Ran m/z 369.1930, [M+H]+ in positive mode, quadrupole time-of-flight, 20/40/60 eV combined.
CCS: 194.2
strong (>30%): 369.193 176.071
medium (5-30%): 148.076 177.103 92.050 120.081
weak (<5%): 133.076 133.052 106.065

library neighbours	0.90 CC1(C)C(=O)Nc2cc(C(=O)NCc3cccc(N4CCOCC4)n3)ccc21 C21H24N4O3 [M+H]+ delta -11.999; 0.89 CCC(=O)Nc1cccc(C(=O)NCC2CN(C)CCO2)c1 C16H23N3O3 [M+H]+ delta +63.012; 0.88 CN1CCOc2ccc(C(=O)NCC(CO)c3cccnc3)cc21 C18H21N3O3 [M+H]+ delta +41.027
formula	C20H24N4O3
smiles	CCC(=O)Nc1cccc(C(=O)NCc2cccc(N3CCOCC3)n2)c1
